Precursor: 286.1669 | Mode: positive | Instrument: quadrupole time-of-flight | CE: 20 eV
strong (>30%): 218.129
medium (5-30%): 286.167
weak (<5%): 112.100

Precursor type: [M+H]+. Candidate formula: C15H19N5O. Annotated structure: CCN1CCN(C(=O)c2ccccn2)CC1c1ncc[nH]1.
